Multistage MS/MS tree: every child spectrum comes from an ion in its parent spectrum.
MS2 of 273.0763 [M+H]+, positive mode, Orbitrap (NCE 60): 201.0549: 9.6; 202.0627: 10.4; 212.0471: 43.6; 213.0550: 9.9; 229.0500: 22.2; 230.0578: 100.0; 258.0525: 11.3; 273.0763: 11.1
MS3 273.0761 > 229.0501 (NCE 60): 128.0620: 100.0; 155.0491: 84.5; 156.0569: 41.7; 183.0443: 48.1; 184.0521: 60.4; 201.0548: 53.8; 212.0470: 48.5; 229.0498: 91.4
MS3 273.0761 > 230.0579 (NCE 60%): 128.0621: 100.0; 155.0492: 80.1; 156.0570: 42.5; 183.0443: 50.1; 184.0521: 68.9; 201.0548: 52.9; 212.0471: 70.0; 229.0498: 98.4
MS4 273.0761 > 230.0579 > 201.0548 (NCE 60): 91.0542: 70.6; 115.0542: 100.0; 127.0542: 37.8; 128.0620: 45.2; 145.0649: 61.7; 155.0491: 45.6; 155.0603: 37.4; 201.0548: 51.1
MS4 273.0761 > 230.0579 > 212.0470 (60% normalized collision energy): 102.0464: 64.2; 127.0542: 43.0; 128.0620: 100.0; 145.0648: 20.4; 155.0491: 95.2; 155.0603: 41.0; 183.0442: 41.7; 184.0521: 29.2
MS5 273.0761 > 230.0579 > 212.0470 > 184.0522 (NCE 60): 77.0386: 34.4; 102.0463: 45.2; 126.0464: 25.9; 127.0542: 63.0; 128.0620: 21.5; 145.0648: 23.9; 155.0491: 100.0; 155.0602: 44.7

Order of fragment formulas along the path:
C15H13O5+ -(C2H4O)-> C13H9O4+
C15H13O5+ -(C2H3O)-> C13H10O4+ -(CHO)-> C12H9O3+
C15H13O5+ -(C2H3O)-> C13H10O4+ -(H2O)-> C13H8O3+ -(CO)-> C12H8O2+
FORMULA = C15H12O5
SMILES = COc1cc(O)c2c(=O)c3c(C)cc(O)cc3oc2c1
NAME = Griseoxanthone C
REPORTED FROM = Penicillium griseofulvum, Penicillium concentricum, among others
